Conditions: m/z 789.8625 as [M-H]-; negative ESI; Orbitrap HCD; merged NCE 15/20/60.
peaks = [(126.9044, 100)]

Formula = C18H24I3N3O8
Fragments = 126.9044 I-
Smiles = COCC(=O)Nc1c(I)c(C(=O)NCC(O)CO)c(I)c(C(=O)N(C)CC(O)CO)c1I
Name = iopromide
